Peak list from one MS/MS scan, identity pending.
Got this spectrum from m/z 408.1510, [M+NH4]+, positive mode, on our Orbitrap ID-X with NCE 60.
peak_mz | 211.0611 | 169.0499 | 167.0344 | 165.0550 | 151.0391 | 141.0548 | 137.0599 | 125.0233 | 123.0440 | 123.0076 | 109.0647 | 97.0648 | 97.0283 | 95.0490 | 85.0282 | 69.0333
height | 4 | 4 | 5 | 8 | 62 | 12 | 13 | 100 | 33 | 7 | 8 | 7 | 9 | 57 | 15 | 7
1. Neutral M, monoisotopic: 390.1162
2. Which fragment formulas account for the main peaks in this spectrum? 151.0391 C8H7O3+; 125.0233 C6H5O3+; 123.0440 C7H7O2+; 95.0490 C6H7O+; 85.0282 C4H5O2+
3. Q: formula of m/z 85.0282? C4H5O2+
4. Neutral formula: C16H22O11
5. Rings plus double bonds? 6
6. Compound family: Organic oxygen compounds / Organooxygen compounds
7. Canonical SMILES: CC1OC(=O)CC2C(C(=O)O)=COC(OC3OC(CO)C(O)C(O)C3O)C12
8. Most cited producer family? Oleaceae
